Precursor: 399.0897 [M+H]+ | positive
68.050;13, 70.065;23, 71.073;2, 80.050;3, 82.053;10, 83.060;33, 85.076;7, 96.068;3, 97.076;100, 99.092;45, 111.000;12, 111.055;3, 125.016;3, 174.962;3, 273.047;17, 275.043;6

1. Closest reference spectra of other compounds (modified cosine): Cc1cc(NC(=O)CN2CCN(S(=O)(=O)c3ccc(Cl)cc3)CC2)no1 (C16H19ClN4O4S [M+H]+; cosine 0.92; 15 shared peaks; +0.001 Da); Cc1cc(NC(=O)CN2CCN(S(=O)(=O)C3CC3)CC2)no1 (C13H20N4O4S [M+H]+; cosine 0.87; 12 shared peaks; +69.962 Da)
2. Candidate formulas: C9H25Cl2N6O3PS (+0.2 ppm), C16H19ClN4O4S (+2.2 ppm), C15H19N4O5PS (+2.6 ppm), C9H22Cl2FN6O4P (+5.8 ppm), C15H16FN4O6P (+8.2 ppm); 221 CHNOPSFCl formulas within 10 ppm
3. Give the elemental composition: C16H19ClN4O4S
4. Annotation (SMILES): Cc1cc(NC(=O)CN2CCN(S(=O)(=O)c3ccccc3Cl)CC2)no1
5. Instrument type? Bruker timsTOF Pro 2
6. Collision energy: 60 eV
7. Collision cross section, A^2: 193.0
